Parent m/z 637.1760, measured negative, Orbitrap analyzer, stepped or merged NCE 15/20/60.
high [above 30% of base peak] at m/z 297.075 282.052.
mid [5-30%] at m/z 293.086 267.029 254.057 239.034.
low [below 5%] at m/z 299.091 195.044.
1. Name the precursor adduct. [M+HCOO]-
2. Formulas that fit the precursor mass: C28H32O14 (-2.4 ppm), C22H29F4N8O3PS (+3.5 ppm), C20H38FN4O9PS2 (-4.0 ppm), C30H29ClF4N2O4 (+4.4 ppm), C19H37ClN6O9S2 (+4.4 ppm); 413 CHNOPSFCl formulas within 5 ppm
3. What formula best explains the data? C28H32O14
4. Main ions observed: 297.075 C17H13O5-, 293.086 C11H17O9-, 282.052 C16H10O5-, 254.057 C15H10O4-
5. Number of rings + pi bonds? 13
6. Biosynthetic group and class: Shikimates and Phenylpropanoids; Isoflavonoids
7. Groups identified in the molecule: alcohol, methoxy, glycoside, benzene ring
8. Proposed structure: C1(O)C(OCC2OC(Oc3cc4occ(-c5ccc(OC)cc5)c(=O)c4cc3OC)C(O)C(O)C2O)OCC1(O)CO
